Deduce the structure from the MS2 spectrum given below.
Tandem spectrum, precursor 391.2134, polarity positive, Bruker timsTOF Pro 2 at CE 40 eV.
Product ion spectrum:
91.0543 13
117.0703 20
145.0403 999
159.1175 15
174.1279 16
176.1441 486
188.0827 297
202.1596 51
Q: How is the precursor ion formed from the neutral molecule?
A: [M+H]+
Q: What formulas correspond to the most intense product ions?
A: 202.1596 C14H20N+; 188.0827 C10H10N3O+; 176.1441 C12H18N+; 145.0403 C8H5N2O+
Q: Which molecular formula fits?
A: C23H26N4O2
Q: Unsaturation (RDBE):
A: 13
Q: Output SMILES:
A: CC(NC(=O)c1[nH]nc2ccccc12)C(=O)N1CC(c2ccccc2)C(C)(C)C1
